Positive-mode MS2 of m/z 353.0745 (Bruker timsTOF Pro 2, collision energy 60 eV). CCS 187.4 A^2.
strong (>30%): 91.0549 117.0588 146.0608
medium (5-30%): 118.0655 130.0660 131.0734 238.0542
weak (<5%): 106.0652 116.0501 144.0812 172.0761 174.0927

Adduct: [M+H]+
Neutral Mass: 352.0664
Precursor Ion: C14H17N4O3S2+
Fragments: 146.0608 C9H8NO+; 117.0588 C8H7N+; 91.0549 C7H7+
Formula: C14H16N4O3S2
Rdbe: 9
Groups: amide, aniline nitrogen, sulfonamide, benzene ring
Smiles: Cc1nnc(NC(=O)c2ccc(N3CCCS3(=O)=O)cc2C)s1
